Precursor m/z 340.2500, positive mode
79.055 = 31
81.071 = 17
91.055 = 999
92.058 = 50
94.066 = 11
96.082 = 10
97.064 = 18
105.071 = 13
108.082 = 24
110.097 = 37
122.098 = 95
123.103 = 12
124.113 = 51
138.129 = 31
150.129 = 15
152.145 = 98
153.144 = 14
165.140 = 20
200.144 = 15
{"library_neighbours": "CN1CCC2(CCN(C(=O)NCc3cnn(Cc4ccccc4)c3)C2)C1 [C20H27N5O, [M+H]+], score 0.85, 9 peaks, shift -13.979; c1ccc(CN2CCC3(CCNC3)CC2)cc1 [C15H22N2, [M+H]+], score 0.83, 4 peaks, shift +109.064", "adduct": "[M+H]+", "candidate_formulas": "C20H29N5 (+1.3 ppm), C16H34FNO5 (+1.8 ppm), C17H30FN5O (-2.1 ppm), C14H31F2N5O2 (-5.5 ppm), C17H33N5S (-8.7 ppm); 15 CHNOPSFCl formulas within 10 ppm", "formula": "C20H29N5", "diagnostic_ions": "91.055 = benzyl/tropylium", "name": "3-benzyl-9-[(4-methyl-4H-1,2,4-triazol-3-yl)methyl]-3,9-diazaspiro[5.5]undecane", "smiles": "c1(CN2CCC3(CCN(Cc4ccccc4)CC3)CC2)nncn1C", "instrument": "Bruker timsTOF Pro 2", "collision_energy": "60 eV", "ccs": "191.6"}
